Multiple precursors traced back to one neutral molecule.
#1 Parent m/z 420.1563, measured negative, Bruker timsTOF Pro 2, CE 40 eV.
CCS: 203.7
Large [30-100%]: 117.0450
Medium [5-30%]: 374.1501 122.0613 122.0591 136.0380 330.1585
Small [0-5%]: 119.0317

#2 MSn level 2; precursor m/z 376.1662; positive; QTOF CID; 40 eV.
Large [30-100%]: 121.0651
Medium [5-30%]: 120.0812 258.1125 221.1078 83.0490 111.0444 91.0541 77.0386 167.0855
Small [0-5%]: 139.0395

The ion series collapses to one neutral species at 375.1581 from 420.1563 as [M+HCOO]-, 375.1589 from 376.1662 as [M+H]+.
Which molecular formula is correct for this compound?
C22H21N3O3
Which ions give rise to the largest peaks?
from the [M+HCOO]- precursor, 374.1501 C22H20N3O3-; 330.1585 C21H20N3O-; 122.0613 C7H8NO-; 117.0450 C7H5N2-
Top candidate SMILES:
O=C(O)C12CC(C(=O)NCc3cccc(Cn4cnc5ccccc54)c3)(C1)C2
